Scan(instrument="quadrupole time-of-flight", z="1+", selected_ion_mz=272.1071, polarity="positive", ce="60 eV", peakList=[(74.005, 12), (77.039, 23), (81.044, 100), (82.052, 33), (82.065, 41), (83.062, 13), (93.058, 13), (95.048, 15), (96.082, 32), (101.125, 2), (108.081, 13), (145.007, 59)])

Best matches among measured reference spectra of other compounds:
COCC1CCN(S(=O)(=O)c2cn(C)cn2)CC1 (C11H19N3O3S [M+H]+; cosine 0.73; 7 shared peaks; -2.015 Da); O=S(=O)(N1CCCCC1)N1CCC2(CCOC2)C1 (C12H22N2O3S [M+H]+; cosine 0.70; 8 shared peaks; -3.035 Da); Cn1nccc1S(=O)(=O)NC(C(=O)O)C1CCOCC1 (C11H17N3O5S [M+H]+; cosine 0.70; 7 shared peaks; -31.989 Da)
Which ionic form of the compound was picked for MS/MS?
[M+H]+
Candidate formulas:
C11H17N3O3S (+2.8 ppm), C9H14FN7S (-6.3 ppm), C13H18ClNO3 (+8.5 ppm); 27 CHNOPSFCl formulas within 10 ppm
State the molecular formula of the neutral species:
C11H17N3O3S
Please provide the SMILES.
Cn1cnc(S(=O)(=O)N2CCC3(CCOC3)C2)c1
